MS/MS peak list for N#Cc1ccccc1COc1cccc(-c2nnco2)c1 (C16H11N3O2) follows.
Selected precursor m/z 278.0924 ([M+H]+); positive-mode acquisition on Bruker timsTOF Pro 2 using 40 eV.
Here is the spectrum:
<mass>208.0759 180.0807 162.0430 134.0478 116.0498 92.0263 89.0386</mass>
<y>2 6 4 14 100 3 14</y>
CCS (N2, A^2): 156.5
